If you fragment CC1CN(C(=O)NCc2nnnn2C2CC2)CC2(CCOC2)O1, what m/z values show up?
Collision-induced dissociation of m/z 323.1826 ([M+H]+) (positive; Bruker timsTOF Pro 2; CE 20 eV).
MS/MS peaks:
mz,intensity
88.075,9
101.060,9
158.118,86
166.073,100
184.098,29
323.183,28
